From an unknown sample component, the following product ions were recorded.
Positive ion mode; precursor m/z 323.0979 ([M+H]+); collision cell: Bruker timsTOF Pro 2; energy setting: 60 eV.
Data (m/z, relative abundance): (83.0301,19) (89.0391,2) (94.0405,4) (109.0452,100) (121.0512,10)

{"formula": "C14H15FN4O2S", "smiles": "CC(C)n1cc(C#N)c(NS(=O)(=O)Cc2ccccc2F)n1"}
